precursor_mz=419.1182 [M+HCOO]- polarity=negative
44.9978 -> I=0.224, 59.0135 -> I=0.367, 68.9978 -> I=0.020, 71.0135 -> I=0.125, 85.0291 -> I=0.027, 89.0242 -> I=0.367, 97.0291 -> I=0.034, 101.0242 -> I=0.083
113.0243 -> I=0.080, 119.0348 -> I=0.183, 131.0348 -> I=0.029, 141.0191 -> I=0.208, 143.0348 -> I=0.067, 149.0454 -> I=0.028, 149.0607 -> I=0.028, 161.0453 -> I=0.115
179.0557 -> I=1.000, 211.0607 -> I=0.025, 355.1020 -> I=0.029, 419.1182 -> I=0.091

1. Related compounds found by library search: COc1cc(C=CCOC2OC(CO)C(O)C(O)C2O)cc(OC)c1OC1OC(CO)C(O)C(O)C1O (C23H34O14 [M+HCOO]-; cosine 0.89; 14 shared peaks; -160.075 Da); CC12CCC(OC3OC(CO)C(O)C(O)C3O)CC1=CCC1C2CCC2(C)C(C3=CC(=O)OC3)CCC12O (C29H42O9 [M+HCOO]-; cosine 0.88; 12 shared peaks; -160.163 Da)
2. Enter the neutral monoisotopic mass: 374.1213
3. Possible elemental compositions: C11H21F6N2O3P (+1.6 ppm), C10H20F6N4O2S (-3.0 ppm), C16H22O10 (-3.5 ppm); 62 CHNOPSFCl formulas within 5 ppm
4. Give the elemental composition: C16H22O10
5. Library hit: Swertiamarin
6. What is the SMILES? C1(O)C(CO)OC(OC2OC=C3C(=O)OCCC3(O)C2C=C)C(O)C1O
7. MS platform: Orbitrap ID-X
8. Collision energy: merged NCE 15/20/60
